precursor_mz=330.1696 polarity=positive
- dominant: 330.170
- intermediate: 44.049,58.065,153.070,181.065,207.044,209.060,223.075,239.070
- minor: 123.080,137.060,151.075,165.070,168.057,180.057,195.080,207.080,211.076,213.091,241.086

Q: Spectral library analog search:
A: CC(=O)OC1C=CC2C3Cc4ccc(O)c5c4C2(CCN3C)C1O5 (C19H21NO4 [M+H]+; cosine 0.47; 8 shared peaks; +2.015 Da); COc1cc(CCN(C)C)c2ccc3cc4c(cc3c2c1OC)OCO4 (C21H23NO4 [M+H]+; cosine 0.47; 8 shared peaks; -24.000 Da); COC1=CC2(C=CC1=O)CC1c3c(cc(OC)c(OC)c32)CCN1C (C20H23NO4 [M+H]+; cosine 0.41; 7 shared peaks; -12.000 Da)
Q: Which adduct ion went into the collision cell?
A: [M+H]+
Q: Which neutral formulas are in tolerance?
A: C19H23NO4 (-1.2 ppm), C20H24FNS (+3.0 ppm), C12H23N7O2S (-3.3 ppm), C12H20FN7O3 (+3.5 ppm); 20 CHNOPSFCl formulas within 5 ppm
Q: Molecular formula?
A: C19H23NO4
Q: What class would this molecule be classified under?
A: Alkaloids and derivatives > Morphinans
Q: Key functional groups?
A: ketone; phenol; methoxy; tertiary amine; benzene ring; piperidine
Q: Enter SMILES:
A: COC1=CC2C3Cc4ccc(OC)c(O)c4C2(CCN3C)CC1=O
Q: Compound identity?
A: Sinomenine
Q: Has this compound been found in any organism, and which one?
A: Sinomenium acutum, Stephania cephalantha
Q: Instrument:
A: Orbitrap ID-X
Q: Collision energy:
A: NCE 20/45/60 merged
